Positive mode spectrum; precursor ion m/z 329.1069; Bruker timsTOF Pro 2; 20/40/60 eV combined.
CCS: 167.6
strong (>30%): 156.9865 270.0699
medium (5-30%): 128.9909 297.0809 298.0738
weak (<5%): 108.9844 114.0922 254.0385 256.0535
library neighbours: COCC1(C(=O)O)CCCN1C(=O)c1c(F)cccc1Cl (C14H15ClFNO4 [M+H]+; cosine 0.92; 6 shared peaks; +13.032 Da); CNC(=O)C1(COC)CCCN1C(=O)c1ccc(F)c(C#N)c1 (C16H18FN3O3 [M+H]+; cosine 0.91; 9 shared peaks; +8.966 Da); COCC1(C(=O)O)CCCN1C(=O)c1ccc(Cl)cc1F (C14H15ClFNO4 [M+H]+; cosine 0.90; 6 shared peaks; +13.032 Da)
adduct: [M+H]+
neutral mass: 328.0990
formula: C15H18ClFN2O3
fragments: 297.0809 C14H15ClFN2O2+, 270.0699 C13H14ClFNO2+, 156.9865 C7H3ClFO+, 128.9909 C6H3ClF+
neutral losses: CH4O (methanol) to 297.0809
smiles: CNC(=O)C1(COC)CCCN1C(=O)c1ccc(F)cc1Cl
